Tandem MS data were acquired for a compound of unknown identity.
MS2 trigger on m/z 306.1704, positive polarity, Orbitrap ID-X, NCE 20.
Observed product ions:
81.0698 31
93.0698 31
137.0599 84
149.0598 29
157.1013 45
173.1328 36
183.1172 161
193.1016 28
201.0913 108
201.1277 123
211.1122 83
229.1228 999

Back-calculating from [M+NH4]+, 306.1704 - 18.0338 yields a neutral mass of 288.1366 Da.
For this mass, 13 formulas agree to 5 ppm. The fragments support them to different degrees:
C8H22FN4O4P +1.1 ppm, 86%
C17H20O4 +1.4 ppm, 94%
C7H18F2N6O4 +2.8 ppm, 86%
Annotation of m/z 173.1328 as C13H17+ requires C17H20O4; C7H18F2N6O4 cannot supply it.
Since C17H20O4 explains more fragment intensity than any rival, it was chosen (+1.4 ppm, RDBE 8).
Here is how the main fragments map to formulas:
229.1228 C15H17O2+, loss of C2H7NO2
211.1122 C15H15O+, loss of C2H9NO3
201.1277 C14H17O+, loss of C3H7NO3
201.0913 C13H13O2+, loss of C4H11NO2
183.1172 C14H15+, loss of C3H9NO4
173.1328 C13H17+, loss of C4H7NO4
157.1013 C12H13+, loss of C5H11NO4
137.0599 C8H9O2+, loss of C9H15NO2
93.0698 C7H9+, loss of C10H15NO4
Hit: Zaluzanin D, C17H20O4, C=C1C(=O)OC2C1CCC(=C)C1CC(OC(C)=O)C(=C)C12
Assign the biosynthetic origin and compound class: Terpenoids > Sesquiterpenoids > Guaiane sesquiterpenoids
